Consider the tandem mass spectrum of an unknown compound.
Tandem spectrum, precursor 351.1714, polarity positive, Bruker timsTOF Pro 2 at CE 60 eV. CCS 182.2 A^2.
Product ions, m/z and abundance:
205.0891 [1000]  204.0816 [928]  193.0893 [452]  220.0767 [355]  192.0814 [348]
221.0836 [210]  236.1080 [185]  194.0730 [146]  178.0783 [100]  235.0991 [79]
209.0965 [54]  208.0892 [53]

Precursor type [M+H]+; M(neutral) = 351.1714 - 1.0073 = 350.1641 Da.
Neutral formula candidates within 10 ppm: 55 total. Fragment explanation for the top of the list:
C21H22N2O3 +3.1 ppm, 100%
C13H23F5N2O3 +3.5 ppm, 70%
C19H19FN6 -4.0 ppm, 100%
C13H26N4O5S +4.9 ppm, 90%
Both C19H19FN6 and C21H22N2O3 rationalize the MS/MS pattern to the same extent, and the correct formula is C21H22N2O3 (+3.1 ppm, RDBE 12).
Assigned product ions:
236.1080 C16H14NO+, loss of C5H9NO2
235.0991 C16H13NO+, loss of C5H10NO2
221.0836 C15H11NO+, loss of C6H12NO2
220.0767 C15H10NO+, loss of C6H13NO2
205.0891 C15H11N+, loss of C6H12NO3
204.0816 C15H10N+, loss of C6H13NO3
193.0893 C14H11N+, loss of C7H12NO3
192.0814 C14H10N+, loss of C7H13NO3
Here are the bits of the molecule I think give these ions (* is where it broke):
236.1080 *Cc1c(-c2ccc(OC)cc2)[nH]c2ccccc12
235.0991 *Cc1c(-c2ccc(OC)cc2)[nH]c2ccccc12
221.0836 *c1c(-c2ccc(OC)cc2)[nH]c2ccccc12
220.0767 *c1c(-c2ccc(OC)cc2)[nH]c2ccccc12
Here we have 3-[2-(4-methoxyphenyl)-1H-indol-3-yl]-1-(1,2-oxazolidin-2-yl)propan-1-one, C21H22N2O3, whose SMILES is COc1ccc(-c2[nH]c3ccccc3c2CCC(=O)N2CCCO2)cc1.
